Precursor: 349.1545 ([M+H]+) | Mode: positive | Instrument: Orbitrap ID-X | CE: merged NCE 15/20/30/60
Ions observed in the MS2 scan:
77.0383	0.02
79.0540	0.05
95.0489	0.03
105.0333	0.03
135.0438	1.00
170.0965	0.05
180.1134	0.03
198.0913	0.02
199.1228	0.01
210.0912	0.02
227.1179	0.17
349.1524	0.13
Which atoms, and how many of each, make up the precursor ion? C21H21N2O3+. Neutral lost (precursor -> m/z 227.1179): C7H6O2. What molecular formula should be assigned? C21H20N2O3. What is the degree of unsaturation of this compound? 13. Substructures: amide; benzene ring. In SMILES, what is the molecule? Cc1ccc(-n2cccc2CC(=O)NCc2ccc3c(c2)OCO3)cc1. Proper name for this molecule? N-[(2H-1,3-BENZODIOXOL-5-YL)METHYL]-2-[1-(4-METHYLPHENYL)-1H-PYRROL-2-YL]ACETAMIDE.
